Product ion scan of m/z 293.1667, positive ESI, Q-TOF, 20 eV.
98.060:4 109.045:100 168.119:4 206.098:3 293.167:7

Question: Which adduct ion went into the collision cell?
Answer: [M+H]+
Question: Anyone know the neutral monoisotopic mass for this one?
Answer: 292.1587
Question: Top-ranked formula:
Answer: C16H21FN2O2
Question: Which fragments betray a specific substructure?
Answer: 109.045 = fluorobenzyl
Question: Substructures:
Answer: amide, lactam, benzene ring, aryl fluoride
Question: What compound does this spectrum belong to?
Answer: (2R)-N-[(4-fluorophenyl)methyl]-6-oxo-N-(propan-2-yl)piperidine-2-carboxamide
Question: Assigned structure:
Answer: CC(C)N(Cc1ccc(F)cc1)C(=O)C1CCCC(=O)N1
